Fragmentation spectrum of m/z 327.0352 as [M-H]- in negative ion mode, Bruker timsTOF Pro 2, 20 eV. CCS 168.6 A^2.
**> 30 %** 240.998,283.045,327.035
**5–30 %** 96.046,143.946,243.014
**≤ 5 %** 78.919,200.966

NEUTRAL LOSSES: CO2 (carbon dioxide) to 283.045
FORMULA: C13H17BrN2O3
NAME: 2-{1-[4-bromo-1-(propan-2-yl)-1H-pyrrol-2-yl]-N-cyclopropylformamido}acetic acid
SMILES: CC(C)n1cc(Br)cc1C(=O)N(CC(=O)O)C1CC1
